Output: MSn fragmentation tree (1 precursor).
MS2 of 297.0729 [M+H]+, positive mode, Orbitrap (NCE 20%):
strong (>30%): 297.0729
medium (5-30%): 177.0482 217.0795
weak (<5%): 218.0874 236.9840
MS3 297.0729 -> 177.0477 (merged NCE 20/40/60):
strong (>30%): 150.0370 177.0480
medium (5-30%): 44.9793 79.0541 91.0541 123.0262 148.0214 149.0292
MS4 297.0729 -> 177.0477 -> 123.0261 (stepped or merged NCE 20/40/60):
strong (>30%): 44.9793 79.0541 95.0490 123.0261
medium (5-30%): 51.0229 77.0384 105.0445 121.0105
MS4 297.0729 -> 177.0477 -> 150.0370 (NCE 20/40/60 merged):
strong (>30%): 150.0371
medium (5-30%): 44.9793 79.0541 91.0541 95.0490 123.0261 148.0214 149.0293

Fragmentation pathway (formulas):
C13H17N2O2S2+ -(C4H8O2S)-> C9H9N2S+ -(C2H2N2)-> C7H7S+
C13H17N2O2S2+ -(C4H8O2S)-> C9H9N2S+ -(CHN)-> C8H8NS+
Give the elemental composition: C13H16N2O2S2. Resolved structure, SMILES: Cc1cccc2nc(N3CCC(S(C)(=O)=O)C3)sc12.
